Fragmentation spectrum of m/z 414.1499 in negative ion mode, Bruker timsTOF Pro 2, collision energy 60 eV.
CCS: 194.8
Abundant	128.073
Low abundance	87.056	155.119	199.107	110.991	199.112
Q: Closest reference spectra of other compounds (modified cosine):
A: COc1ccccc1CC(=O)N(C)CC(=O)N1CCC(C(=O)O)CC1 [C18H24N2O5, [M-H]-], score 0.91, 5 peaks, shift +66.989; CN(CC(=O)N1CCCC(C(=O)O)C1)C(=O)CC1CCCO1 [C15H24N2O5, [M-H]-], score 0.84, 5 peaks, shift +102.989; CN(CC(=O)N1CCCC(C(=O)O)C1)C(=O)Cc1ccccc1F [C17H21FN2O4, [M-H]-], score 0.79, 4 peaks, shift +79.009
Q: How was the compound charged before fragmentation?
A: [M-H]-
Q: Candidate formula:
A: C21H25N3O4S
Q: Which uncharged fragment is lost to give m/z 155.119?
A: C13H9NO3S
Q: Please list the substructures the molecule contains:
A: carboxylic acid, amide, benzene ring, piperidine, thiazole
Q: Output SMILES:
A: Cc1ccc(-c2nc(CC(=O)N(C)CC(=O)N3CCC(C(=O)O)CC3)cs2)cc1
